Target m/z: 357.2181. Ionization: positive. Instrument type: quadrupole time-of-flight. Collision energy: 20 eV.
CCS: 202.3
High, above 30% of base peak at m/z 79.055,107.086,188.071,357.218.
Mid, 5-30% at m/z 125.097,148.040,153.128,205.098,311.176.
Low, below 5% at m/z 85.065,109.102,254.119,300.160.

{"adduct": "[M+H]+", "precursor_ion": "C21H29N2O3+", "formula": "C21H28N2O3", "rdbe": "9", "smiles": "CCOC1CC(NC(=O)c2ccc(C(=O)NC3CC3)cc2)C12CCCC2"}
